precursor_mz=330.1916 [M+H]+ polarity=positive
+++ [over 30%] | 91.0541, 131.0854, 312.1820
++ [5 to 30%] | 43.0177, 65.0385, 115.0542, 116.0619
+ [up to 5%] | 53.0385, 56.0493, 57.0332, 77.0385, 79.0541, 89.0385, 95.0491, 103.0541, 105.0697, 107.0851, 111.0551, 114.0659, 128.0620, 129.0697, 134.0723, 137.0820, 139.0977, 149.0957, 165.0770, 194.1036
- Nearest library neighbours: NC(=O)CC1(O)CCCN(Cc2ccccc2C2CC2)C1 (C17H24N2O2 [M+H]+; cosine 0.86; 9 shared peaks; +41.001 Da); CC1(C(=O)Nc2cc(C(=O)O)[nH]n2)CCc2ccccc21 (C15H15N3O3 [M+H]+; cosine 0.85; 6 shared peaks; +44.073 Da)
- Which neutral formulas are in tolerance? C12H24ClN9 (0.0 ppm), C14H29F2NO3S (+2.1 ppm), C17H23N5O2 (-2.6 ppm), C9H25ClFN9O (-3.5 ppm), C10H28N5O5P (+4.6 ppm); 14 CHNOPSFCl formulas within 5 ppm
- Which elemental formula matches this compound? C17H23N5O2
- Precursor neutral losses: H2O (water) to 312.1820
- Hallmark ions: 91.0541 = benzyl/tropylium
- Candidate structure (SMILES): Cc1nc2n(n1)CCN(C(=O)NCc1ccc(C(C)(C)O)cc1)C2
- MS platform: Orbitrap ID-X, MSn scans merged into one pseudo-MS2
- Which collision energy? NCE 15/20/40/60 merged
